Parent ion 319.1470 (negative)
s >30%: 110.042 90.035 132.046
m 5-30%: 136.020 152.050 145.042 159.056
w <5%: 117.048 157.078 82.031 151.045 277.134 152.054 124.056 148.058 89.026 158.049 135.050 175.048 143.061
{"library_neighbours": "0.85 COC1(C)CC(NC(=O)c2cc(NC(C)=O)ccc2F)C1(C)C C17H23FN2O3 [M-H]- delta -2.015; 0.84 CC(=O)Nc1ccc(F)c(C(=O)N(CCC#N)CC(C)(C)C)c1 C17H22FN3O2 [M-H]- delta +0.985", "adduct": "[M-H]-", "formula": "C17H21FN2O3", "precursor_ion": "C17H20FN2O3-", "fragments": "132.046 C8H6NO-; 110.042 C6H5FN-; 90.035 C6H4N-", "smiles": "CC(=O)Nc1ccc(F)c(C(=O)N2CCOC3CCCCC32)c1", "name": "N-[4-fluoro-3-(octahydro-2H-1,4-benzoxazine-4-carbonyl)phenyl]acetamide", "instrument": "Bruker timsTOF Pro 2", "collision_energy": "60 eV", "ccs": "176.5"}
